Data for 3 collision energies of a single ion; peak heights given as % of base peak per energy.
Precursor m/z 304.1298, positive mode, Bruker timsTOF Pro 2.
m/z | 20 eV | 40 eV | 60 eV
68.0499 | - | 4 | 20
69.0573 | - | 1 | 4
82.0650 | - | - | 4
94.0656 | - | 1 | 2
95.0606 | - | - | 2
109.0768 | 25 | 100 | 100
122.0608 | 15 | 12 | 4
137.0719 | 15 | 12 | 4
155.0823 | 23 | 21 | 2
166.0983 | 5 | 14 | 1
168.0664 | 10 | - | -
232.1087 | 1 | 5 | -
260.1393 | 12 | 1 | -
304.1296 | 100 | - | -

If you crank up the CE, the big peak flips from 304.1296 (C15H18N3O4+) to 109.0768 (C6H9N2+).
Question: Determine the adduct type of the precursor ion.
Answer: [M+H]+
Question: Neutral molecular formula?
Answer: C15H17N3O4
Question: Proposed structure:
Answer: Cc1nn(C)cc1CC(=O)N1CCc2occc2C1C(=O)O
